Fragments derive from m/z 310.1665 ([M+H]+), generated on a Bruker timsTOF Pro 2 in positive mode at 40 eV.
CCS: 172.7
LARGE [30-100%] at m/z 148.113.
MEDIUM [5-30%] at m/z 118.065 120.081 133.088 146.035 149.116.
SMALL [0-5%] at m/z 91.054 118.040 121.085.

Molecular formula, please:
C17H19N5O
What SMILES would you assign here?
CCN(C)c1ccccc1CNC(=O)c1nccn2ccnc12
Record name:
N-({2-[ethyl(methyl)amino]phenyl}methyl)imidazo[1,2-a]pyrazine-8-carboxamide
